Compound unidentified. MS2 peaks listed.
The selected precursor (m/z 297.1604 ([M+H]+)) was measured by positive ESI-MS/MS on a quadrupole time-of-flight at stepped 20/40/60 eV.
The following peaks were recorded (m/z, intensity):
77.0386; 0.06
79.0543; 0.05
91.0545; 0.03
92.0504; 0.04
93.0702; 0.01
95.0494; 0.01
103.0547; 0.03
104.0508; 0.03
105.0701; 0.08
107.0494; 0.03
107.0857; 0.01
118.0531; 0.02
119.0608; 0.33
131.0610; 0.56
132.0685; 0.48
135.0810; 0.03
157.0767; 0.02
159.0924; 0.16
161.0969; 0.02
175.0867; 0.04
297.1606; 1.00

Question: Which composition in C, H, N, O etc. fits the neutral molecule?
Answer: C18H20N2O2
Question: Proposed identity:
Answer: 1-(1H-1,3-benzodiazol-1-yl)-3-(4-ethylphenoxy)propan-2-ol
Question: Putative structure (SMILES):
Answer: CCc1ccc(OCC(O)Cn2cnc3ccccc32)cc1
